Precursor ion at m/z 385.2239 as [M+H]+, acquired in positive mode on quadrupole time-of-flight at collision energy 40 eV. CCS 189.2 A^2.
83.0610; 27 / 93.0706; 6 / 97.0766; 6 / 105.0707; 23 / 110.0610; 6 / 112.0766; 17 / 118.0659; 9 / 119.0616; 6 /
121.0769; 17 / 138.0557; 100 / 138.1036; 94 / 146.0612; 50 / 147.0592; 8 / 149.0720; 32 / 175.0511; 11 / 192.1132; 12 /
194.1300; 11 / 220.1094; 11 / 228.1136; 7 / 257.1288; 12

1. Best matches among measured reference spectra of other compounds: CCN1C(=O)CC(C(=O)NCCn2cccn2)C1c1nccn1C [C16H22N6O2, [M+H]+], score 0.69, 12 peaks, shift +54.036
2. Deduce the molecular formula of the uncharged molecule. C21H28N4O3
3. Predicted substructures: amide; lactam; benzene ring; imidazole
4. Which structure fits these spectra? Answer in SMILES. c1cnc(C2C(C(=O)NCc3ccccc3COCC)CC(=O)N2CC)n1C
